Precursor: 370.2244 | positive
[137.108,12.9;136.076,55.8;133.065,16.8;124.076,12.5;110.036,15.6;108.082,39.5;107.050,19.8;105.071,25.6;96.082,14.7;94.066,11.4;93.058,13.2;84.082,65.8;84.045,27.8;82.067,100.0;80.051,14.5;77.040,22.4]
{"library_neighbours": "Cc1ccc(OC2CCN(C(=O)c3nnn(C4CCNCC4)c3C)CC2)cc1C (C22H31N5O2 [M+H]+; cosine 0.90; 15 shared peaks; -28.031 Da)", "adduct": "[M+H]+", "formula": "C20H27N5O2", "fragments": "133.065 C9H9O+; 110.036 C4H4N3O+; 107.050 C7H7O+; 105.071 C8H9+; 84.082 C5H10N+; 84.045 C4H6NO+; 82.067 C5H8N+; 77.040 C6H5+", "groups": "amide; secondary amine; benzene ring; piperidine", "smiles": "Cc1c(C(=O)N2CCC(Oc3ccccc3)CC2)nnn1C1CCNCC1", "instrument": "Bruker timsTOF Pro 2", "collision_energy": "60 eV", "ccs": "208.3"}
